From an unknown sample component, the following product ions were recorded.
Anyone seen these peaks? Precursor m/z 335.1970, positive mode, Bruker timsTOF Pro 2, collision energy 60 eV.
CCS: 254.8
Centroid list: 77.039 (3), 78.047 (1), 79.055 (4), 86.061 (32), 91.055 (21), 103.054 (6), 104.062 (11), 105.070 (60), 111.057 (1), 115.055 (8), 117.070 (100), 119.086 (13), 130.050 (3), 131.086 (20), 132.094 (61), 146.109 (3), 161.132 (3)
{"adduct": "[M+H]+", "neutral_mass": "334.1893", "precursor_ion": "C18H27N2O4+", "fragments": "132.094 C10H12+, 131.086 C10H11+, 119.086 C9H11+, 117.070 C9H9+, 115.055 C9H7+, 91.055 C7H7+, 86.061 C4H8NO+, 79.055 C6H7+", "formula": "C18H26N2O4", "rdbe": "7", "smiles": "CCC(C)(C)c1ccc(CNC(=O)N2CCOC(C(=O)O)C2)cc1"}
